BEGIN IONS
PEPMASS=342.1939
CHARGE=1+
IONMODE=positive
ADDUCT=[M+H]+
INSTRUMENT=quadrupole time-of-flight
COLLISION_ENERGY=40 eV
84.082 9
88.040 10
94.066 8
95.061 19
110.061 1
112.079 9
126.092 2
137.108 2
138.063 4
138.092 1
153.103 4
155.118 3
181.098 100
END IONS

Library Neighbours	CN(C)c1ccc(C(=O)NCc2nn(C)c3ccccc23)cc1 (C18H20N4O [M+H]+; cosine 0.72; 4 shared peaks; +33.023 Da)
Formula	C18H23N5O2
Fragments	181.098 C9H13N2O2+; 153.103 C8H13N2O+; 95.061 C5H7N2+; 94.066 C6H8N+; 84.082 C5H10N+
Diagnostic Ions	84.082 = tetrahydropyridinium (piperidine type)
Smiles	O=C(NCCn1cccn1)C1CCCN(C(=O)Nc2ccccc2)C1
